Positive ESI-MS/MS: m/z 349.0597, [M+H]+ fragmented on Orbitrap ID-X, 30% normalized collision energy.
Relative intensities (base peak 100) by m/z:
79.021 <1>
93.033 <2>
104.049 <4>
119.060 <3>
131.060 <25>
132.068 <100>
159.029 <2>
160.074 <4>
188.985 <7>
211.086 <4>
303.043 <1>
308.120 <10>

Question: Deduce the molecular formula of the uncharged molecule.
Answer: C14H12N4O5S
Question: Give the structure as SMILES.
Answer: Cc1oc(C(=O)O)cc1S(=O)(=O)Nc1ccccc1-n1ccnn1
